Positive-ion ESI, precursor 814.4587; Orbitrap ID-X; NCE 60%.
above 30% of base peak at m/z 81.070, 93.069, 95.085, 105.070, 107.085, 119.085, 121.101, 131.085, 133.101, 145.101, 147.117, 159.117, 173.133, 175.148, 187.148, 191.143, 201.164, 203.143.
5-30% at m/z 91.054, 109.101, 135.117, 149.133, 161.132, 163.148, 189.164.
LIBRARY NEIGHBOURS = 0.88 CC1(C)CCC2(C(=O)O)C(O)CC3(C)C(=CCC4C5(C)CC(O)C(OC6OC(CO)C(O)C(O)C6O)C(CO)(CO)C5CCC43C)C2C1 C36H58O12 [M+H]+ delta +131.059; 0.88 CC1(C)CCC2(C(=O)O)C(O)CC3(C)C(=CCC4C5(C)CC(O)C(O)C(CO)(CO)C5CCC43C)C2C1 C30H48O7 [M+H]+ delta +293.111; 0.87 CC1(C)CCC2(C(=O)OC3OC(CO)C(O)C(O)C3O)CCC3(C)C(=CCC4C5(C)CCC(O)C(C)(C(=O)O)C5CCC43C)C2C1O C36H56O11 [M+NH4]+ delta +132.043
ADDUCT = [M+NH4]+
FORMULA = C41H64O15
FRAGMENTS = 203.143 C14H19O+, 201.164 C15H21+, 187.148 C14H19+, 175.148 C13H19+, 145.101 C11H13+, 131.085 C10H11+, 119.085 C9H11+, 95.085 C7H11+
NP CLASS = Terpenoids; Triterpenoids; Oleanane triterpenoids
SMILES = CC1(C)CCC2(C(=O)OC3OC(CO)C(O)C(O)C3O)C(O)CC3(C)C(=CCC4C5(C)CCC(OC6OCC(O)C(O)C6O)C(C)(C(=O)O)C5CCC43C)C2C1
NAME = Dianchinenoside B
REPORTED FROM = Dianthus chinensis, Dianthus versicolor
